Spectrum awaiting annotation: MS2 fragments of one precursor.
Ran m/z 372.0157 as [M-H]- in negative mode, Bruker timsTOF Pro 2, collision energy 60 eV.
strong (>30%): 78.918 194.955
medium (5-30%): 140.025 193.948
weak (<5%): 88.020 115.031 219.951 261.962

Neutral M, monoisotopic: 373.0226
Molecular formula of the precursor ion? C17H12BrFN3O-
What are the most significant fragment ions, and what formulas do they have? 219.951 C8H3BrN3-, 194.955 C7H4BrN2-, 193.948 C7H3BrN2-, 140.025 C8H2N3-, 78.918 Br-
m/z 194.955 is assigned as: C7H4BrN2-
Interpret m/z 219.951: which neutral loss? C9H9FO
Diagnostic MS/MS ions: 78.918 = bromide
So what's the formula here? C17H13BrFN3O
Q: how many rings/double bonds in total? 12
Groups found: amide; benzene ring; pyridine; aryl fluoride; aryl bromide
Top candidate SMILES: O=C(NC1CC1c1ccc(F)cc1)c1c[nH]c2ncc(Br)cc12
